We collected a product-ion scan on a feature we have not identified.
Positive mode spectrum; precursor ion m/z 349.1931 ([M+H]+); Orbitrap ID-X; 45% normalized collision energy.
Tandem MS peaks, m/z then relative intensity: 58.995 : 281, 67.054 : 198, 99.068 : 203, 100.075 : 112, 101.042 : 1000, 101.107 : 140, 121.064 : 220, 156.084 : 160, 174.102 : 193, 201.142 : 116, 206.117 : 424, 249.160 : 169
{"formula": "C19H28N2O2S", "smiles": "Cc1ccccc1OCC(=O)N1CCCN(C2CCSCC2)CC1"}
